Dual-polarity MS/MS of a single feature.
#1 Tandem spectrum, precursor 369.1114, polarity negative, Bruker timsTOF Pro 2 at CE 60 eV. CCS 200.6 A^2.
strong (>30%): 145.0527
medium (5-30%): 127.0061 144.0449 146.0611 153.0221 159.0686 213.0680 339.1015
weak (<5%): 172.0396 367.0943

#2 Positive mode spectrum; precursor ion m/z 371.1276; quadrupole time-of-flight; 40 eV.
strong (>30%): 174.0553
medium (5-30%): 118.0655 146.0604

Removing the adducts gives 370.1187 from 369.1114 as [M-H]-; 370.1203 from 371.1276 as [M+H]+.
{"formula": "C19H19ClN4O2", "fragments": "from the [M+H]+ precursor, 174.0553 C10H8NO2+; 146.0604 C9H8NO+; 118.0655 C8H8N+", "smiles": "O=C1CCc2cc(C(=O)N3CCN(c4ccc(Cl)cn4)CC3)ccc2N1", "name": "6-[4-(5-chloropyridin-2-yl)piperazine-1-carbonyl]-1,2,3,4-tetrahydroquinolin-2-one"}
